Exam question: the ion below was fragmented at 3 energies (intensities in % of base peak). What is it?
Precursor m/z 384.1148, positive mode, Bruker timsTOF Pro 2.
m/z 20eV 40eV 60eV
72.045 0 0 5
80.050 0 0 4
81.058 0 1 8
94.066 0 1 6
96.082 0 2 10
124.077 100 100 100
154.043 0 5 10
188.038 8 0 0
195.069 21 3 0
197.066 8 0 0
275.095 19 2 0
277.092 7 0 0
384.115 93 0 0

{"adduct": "[M+H]+", "fragments": "275.095 C15H16ClN2O+; 195.069 C10H12ClN2+; 124.077 C7H10NO+; 96.082 C6H10N+", "formula": "C17H22ClN3O3S", "smiles": "CN(C)S(=O)(=O)c1ccc(CN2CCN(c3ccccc3Cl)CC2)o1"}
